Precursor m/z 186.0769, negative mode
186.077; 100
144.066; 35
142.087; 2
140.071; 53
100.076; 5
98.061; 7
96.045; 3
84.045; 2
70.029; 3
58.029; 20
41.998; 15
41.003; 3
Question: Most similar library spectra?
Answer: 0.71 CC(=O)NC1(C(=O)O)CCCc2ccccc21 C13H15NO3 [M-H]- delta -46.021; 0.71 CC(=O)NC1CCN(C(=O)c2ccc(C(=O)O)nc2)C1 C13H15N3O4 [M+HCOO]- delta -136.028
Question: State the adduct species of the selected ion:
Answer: [M-H]-
Question: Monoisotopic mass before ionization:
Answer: 187.0845
Question: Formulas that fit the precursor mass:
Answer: C8H13NO4 (-1.5 ppm)
Question: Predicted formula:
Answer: C8H13NO4
Question: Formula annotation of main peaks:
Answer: 144.066 C6H10NO3-, 140.071 C7H10NO2-, 58.029 C2H4NO-
Question: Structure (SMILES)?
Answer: N1(C(C)=O)CCCC(O)(C(=O)O)C1
Question: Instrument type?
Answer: Orbitrap ID-X
Question: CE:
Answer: stepped or merged NCE 20/30/60
